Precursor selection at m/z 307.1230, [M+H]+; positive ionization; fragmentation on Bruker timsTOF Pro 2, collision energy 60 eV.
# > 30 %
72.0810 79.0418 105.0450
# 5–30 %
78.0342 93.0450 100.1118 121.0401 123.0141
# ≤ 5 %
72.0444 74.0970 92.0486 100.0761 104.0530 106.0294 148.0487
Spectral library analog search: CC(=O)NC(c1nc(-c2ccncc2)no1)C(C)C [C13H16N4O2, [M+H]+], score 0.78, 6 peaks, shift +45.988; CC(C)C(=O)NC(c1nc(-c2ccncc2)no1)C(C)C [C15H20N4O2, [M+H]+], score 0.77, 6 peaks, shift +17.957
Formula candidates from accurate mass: C8H17F3N4O5 (+2.0 ppm), C14H18N4O2S (+2.2 ppm), C11H22ClF3N2S (+4.2 ppm); 41 CHNOPSFCl formulas within 10 ppm
Formula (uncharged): C14H18N4O2S
Assign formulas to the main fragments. 100.1118 C6H14N+; 79.0418 C5H5N+; 72.0810 C4H10N+
Translate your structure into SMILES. CCN(CC)C(=O)C(C)Sc1nnc(-c2ccncc2)o1
